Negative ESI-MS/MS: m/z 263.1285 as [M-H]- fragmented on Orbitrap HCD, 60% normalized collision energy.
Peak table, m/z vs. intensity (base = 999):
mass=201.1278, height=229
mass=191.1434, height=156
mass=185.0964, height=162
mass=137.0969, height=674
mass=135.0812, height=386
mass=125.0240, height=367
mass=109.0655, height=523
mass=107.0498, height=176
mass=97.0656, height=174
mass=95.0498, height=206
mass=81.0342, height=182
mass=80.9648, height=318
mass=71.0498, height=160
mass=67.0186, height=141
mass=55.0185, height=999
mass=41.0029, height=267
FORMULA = C15H20O4
CLASS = Prenol lipids / Terpene lactones
SMILES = CC1=CCCC(C)C(=O)CC2=C(C)C(=O)OC2(O)C1
NAME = (9E)-11a-hydroxy-3,6,10-trimethyl-6,7,8,11-tetrahydro-4H-cyclodeca[b]furan-2,5-dione
MAIN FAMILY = Zingiberaceae
